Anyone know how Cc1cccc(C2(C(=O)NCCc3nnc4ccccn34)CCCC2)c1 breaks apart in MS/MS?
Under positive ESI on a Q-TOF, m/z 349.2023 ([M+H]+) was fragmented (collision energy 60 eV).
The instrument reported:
66.0343/2.2%|67.0544/2.5%|77.0389/4.7%|79.0544/5.2%|93.0450/28.0%|94.0524/11.5%|103.0547/4.5%|105.0703/100.0%|107.0605/2.2%|133.0639/3.5%|134.0715/12.7%|146.0718/39.2%|159.1173/2.7%|163.0979/2.6%
CCS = 178.2
